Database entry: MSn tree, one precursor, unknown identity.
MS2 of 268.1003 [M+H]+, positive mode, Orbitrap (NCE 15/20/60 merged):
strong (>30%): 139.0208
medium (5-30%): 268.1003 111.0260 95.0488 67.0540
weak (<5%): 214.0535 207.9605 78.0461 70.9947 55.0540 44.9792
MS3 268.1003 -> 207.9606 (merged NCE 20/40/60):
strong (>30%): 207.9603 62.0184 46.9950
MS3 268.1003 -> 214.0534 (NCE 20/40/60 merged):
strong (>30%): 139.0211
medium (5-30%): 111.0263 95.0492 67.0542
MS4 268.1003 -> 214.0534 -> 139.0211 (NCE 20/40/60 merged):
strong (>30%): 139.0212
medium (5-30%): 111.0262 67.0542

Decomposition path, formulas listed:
C13H18NO3S+ -(C4H6)-> C9H12NO3S+ -(C2H5NO2)-> C7H7OS+
1. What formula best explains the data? C13H17NO3S
2. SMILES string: Cc1cc(C(=O)N(CC(=O)O)CC2CC2)c(C)s1
